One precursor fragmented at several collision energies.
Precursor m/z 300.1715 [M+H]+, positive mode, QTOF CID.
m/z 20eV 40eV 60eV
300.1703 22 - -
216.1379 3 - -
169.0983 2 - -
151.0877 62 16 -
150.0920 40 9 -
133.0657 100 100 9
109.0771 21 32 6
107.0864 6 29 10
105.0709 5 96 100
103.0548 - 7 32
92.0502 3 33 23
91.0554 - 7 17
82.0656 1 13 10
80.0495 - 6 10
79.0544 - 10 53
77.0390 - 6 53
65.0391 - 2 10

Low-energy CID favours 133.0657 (C9H9O+), whereas high-energy CID favours 105.0709 (C8H9+).
1. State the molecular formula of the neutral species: C17H21N3O2
2. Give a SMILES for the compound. Cc1ccc(C)c(C(=O)NC(C)(c2noc(C)n2)C2CC2)c1
